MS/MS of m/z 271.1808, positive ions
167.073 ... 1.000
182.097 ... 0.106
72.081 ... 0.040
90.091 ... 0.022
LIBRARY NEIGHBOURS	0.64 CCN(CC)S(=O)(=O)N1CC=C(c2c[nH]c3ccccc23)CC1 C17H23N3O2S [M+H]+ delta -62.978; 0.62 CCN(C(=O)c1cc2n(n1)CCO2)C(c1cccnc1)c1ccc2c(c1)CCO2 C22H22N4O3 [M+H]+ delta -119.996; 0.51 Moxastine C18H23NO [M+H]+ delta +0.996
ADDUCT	[M+H]+
NEUTRAL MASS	270.1732
FORMULA	C17H22N2O
CLASS	Benzene and substituted derivatives / Benzylethers
NAME	UNII-WC177DTO9Q
SMILES	CN(C)CCOC(C)(c1ccccc1)c1ccccn1
INSTRUMENT	Orbitrap ID-X
COLLISION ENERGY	60% (normalized)
